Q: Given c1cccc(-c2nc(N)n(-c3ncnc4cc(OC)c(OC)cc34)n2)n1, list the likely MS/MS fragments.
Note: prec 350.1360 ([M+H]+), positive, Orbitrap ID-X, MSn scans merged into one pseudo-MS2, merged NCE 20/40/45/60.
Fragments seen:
dominant [> 30 %]: 162.078 [C7H8N5+]	189.066 [C10H9N2O2+]	292.084	308.115	350.136 [C17H16N7O2+]
intermediate [5–30 %]: 58.040	80.050 [C5H6N+]	96.044	107.060	110.060	147.032	264.089
